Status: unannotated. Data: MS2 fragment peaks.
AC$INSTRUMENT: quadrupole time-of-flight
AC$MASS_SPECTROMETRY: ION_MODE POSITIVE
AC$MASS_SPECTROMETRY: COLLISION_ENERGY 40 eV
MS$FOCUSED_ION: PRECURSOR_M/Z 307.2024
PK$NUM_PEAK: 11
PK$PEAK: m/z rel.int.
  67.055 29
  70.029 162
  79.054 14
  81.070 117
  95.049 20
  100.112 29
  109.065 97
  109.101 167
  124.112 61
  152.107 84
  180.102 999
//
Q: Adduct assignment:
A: [M+H]+
Q: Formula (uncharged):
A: C17H26N2O3
Q: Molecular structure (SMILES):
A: C=C(C)CN(CC)C(=O)C(C)N1C(=O)C2CCCCC2C1=O
Q: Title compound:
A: 2-(1,3-dioxo-octahydro-1H-isoindol-2-yl)-N-ethyl-N-(2-methylprop-2-en-1-yl)propanamide
